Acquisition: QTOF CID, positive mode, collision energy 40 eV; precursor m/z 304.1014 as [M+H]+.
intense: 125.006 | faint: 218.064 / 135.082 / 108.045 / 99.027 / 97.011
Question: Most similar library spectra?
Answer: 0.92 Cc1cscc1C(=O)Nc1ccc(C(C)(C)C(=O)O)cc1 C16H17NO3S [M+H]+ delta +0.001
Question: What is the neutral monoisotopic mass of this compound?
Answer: 303.0929
Question: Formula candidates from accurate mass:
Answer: C16H17NO3S (+4.0 ppm), C12H17NO8 (-4.3 ppm), C15H20Cl2FN (-5.1 ppm), C9H11F6N5 (+7.5 ppm); 43 CHNOPSFCl formulas within 10 ppm
Question: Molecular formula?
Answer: C16H17NO3S
Question: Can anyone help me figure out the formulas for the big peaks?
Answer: 125.006 C6H5OS+
Question: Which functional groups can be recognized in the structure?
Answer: carboxylic acid, amide, benzene ring, thiophene
Question: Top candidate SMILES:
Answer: Cc1ccc(C(=O)Nc2ccc(C(C)(C)C(=O)O)cc2)s1
